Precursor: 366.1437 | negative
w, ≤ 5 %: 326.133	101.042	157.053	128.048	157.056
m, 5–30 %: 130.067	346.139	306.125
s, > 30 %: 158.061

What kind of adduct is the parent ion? [M-H]-. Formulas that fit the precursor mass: C18H20F3N3O2 (+0.6 ppm), C13H18FN9O3 (-1.9 ppm), C12H26Cl2F3N5 (-2.1 ppm), C21H22FN3S (-2.4 ppm), C11H25F4N5S2 (+6.1 ppm); 74 CHNOPSFCl formulas within 10 ppm. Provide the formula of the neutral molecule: C18H20F3N3O2. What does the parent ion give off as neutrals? FH (hydrogen fluoride) to 346.139. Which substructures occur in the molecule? amide; tertiary amine; benzene ring; pyridine; piperidine; trifluoromethyl. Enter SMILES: Cn1cc(C(=O)NC2CCCN(CC(F)(F)F)C2)c2ccccc2c1=O. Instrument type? Bruker timsTOF Pro 2. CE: 40 eV. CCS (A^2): 187.3.
